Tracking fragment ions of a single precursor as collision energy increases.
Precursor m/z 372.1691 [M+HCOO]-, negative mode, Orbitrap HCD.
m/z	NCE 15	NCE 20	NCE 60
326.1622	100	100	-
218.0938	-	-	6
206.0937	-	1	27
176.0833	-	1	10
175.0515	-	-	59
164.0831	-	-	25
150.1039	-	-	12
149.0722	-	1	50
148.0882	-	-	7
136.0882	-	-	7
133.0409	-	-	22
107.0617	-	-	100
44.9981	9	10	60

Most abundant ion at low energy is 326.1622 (C17H20N5O2-); at high energy it is 107.0617 (C6H7N2-).
Fragments: 326.1622 C17H20N5O2-; 206.0937 C10H12N3O2-; 175.0515 C9H7N2O2-; 164.0831 C8H10N3O-; 150.1039 C8H12N3-; 149.0722 C8H9N2O-; 133.0409 C7H5N2O-; 107.0617 C6H7N2-
Formula: C17H21N5O2
Smiles: CC(=O)Nc1cccc(NC(=O)CN2Cc3cn[nH]c3C(C)C2)c1
